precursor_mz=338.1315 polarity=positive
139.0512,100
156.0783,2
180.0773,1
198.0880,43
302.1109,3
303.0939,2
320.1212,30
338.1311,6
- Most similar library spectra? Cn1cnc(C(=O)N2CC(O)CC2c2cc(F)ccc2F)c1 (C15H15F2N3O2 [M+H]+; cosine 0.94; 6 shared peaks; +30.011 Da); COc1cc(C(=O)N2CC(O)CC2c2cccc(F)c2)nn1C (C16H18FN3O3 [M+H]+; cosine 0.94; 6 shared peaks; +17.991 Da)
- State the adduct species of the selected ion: [M+H]+
- Which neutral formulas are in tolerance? C11H23N5O3S2 (0.0 ppm), C16H17F2N3O3 (+1.3 ppm), C20H20NO2P (+3.1 ppm); 61 CHNOPSFCl formulas within 10 ppm
- Empirical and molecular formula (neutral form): C16H17F2N3O3
- Identify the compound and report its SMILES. COc1cc(C(=O)N2CC(O)CC2c2ccc(F)c(F)c2)nn1C
- Identified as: 5-(3,4-difluorophenyl)-1-(5-methoxy-1-methyl-1H-pyrazole-3-carbonyl)pyrrolidin-3-ol
- Instrument: Bruker timsTOF Pro 2
- Collision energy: 20 eV
- CCS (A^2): 172.6
